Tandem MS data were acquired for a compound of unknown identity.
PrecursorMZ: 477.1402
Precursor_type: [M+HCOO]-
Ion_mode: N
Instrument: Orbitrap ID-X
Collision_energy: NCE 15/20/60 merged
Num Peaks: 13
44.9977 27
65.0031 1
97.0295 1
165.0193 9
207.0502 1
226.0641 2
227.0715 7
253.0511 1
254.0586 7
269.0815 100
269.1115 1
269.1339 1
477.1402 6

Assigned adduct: [M+HCOO]-. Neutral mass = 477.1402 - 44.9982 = 432.1420 Da.
Even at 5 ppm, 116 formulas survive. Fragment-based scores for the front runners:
C22H24O9 -0.1 ppm, 81%
C16H17FN10O4 +0.4 ppm, 83%
C17H21N8O4P -0.8 ppm, 83%
Parsimony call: C22H24O9 (-0.1 ppm, RDBE 11) beats C16H17FN10O4, which covers the fragments equally but needs more heteroatom kinds.
Interpretation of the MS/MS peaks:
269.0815 C16H13O4-, loss of C7H12O7
254.0586 C15H10O4-, loss of C8H15O7
227.0715 C14H11O3-, loss of C9H14O8
165.0193 C8H5O4-, loss of C15H20O7
44.9977 CHO2-, loss of C22H24O9
Fragment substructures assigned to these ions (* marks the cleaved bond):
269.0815 *Oc1cc(OC)c2c(c1)OC(c1ccccc1)CC2=O
254.0586 *Oc1cc(O*)c2c(c1)OC(c1ccccc1)CC2=O
The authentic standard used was 5-MethoxyPinocembroside, C22H24O9, SMILES COc1cc(OC2OC(CO)C(O)C(O)C2O)cc2c1C(=O)CC(c1ccccc1)O2.
